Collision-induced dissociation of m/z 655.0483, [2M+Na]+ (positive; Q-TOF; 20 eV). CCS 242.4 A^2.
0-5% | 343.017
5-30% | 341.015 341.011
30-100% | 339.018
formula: C12H13ClN2O4S
